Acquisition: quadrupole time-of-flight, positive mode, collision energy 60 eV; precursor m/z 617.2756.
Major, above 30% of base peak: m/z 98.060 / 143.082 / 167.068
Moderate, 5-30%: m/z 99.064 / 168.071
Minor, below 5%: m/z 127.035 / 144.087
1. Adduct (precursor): [2M+H]+
2. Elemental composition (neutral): C16H18F2N2O2
3. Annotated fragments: 143.082 C6H11N2O2+; 127.035 C7H5F2+; 98.060 C5H8NO+
4. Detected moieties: amide, lactam, benzene ring, aryl fluoride
5. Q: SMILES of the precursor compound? O=C1CCCC(C(=O)NC2CCCc3c(F)cc(F)cc32)N1
